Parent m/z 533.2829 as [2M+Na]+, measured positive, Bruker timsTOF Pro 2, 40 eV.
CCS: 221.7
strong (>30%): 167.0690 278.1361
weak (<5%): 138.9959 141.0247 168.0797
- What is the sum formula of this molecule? C13H21NO4
- Which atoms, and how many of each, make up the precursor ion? C26H42N2NaO8+
- Calc. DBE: 4
- Which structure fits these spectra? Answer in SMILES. CC(OCC1CC1)C(=O)N1CCCCC1C(=O)O
